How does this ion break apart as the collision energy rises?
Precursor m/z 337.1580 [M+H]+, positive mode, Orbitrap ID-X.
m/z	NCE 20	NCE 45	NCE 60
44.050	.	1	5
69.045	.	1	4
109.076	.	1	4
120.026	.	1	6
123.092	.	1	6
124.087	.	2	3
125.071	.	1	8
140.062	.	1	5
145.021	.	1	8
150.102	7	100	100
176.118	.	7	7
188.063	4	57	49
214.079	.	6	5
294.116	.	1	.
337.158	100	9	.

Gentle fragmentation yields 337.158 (C15H19F2N6O+) as the main ion, while stronger fragmentation makes 150.102 (C8H12N3+) the main ion.
Question: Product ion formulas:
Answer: 188.063 C7H8F2N3O+; 150.102 C8H12N3+
Question: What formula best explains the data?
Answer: C15H18F2N6O
Question: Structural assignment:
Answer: Cc1cc(C)nc(N2CCN(c3nc(C(F)F)cc(=O)[nH]3)CC2)n1
